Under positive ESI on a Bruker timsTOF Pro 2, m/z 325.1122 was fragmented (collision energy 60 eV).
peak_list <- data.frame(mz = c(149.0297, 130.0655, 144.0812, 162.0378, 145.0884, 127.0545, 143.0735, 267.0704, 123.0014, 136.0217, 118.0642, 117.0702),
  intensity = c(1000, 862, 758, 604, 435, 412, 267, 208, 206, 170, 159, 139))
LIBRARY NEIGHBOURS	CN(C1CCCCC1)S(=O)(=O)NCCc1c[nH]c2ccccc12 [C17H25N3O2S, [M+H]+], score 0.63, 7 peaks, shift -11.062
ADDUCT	[M+H]+
FORMULA	C17H16N4OS
SMILES	CCc1sc(-c2cnccn2)nc1-c1ccc(NC(C)=O)cc1
